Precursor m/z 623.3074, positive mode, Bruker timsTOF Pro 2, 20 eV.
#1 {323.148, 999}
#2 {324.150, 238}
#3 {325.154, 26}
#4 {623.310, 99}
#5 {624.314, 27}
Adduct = [2M+Na]+
Formula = C16H20N4O2
Precursor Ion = C32H40N8NaO4+
Fragments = 323.148 C16H20N4NaO2+
